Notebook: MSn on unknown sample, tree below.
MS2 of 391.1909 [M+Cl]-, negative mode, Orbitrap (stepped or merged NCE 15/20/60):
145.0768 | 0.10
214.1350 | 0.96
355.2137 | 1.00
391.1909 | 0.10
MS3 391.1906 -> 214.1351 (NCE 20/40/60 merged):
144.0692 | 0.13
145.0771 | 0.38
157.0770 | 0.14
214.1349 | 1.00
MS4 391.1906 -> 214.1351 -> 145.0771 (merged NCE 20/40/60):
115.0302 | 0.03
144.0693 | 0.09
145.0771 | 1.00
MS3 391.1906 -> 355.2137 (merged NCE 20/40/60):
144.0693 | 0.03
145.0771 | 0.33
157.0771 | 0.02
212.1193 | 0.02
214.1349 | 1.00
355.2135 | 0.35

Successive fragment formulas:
C20H28ClN4O2- -(C7H12ClNO2)-> C13H16N3- -(C4H7N)-> C9H9N2-
C20H28ClN4O2- -(ClH)-> C20H27N4O2-
Question: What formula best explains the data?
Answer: C20H28N4O2
Question: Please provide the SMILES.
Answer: C(C)NC(=O)CCCC(=O)N1CCCC(c2nc3ccc(C)cc3[nH]2)C1
